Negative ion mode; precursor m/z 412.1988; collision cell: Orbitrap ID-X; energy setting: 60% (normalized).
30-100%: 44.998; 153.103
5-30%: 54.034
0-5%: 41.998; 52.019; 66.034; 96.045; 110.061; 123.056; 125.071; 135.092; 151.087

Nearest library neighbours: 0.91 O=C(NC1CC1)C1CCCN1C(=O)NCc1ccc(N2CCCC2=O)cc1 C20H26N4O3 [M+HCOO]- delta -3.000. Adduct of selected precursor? [M+HCOO]-. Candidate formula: C20H25N5O2. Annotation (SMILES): O=C(NC1CC1)C1CCCN1C(=O)NCc1cnn(Cc2ccccc2)c1.
